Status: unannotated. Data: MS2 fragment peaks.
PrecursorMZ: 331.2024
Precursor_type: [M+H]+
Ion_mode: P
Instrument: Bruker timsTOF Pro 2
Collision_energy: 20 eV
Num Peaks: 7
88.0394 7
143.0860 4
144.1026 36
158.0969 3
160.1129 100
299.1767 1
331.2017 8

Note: [M+H]+ assumed; M = 331.2024 - 1.0073 = 330.1951 Da.
How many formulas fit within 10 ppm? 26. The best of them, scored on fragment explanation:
C10H28FN6O3P +2.0 ppm, 100%
C19H26N2O3 +2.4 ppm, 100%
C9H24F2N8O3 +3.6 ppm, 100%
Coverage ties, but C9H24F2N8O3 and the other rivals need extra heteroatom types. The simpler C19H26N2O3 is right (+2.4 ppm; RDBE 8).
With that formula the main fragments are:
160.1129 C11H14N+, loss of C8H13NO3
144.1026 C7H14NO2+, loss of C12H13NO
143.0860 C11H11+, loss of C8H16N2O3
88.0394 C3H6NO2+, loss of C16H21NO
Substructure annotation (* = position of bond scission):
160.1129 *N1Cc2ccccc2C2(CC2)C1
144.1026 *C(CC(C)C)NC(=O)OC
143.0860 *Cc1ccccc1C1(C*)CC1
88.0394 *C(*)NC(=O)OC
Identified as COC(=O)NC(CC(C)C)C(=O)N1Cc2ccccc2C2(CC2)C1 (molecular formula C19H26N2O3).
